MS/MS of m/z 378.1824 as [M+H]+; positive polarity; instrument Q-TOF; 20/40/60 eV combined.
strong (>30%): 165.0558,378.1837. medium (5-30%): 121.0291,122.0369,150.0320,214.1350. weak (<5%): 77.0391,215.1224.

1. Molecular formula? C22H23N3O3
2. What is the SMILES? COc1cccc(C(=O)Nc2c(C)c(C3CC3)nn2-c2ccccc2)c1OC
